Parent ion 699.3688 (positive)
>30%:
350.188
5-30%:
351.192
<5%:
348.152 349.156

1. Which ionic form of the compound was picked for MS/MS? [2M+H]+
2. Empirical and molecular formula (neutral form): C18H24FN3O3
3. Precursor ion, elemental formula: C36H49F2N6O6+
4. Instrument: Bruker timsTOF Pro 2
5. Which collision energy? 20 eV
6. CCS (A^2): 249.8
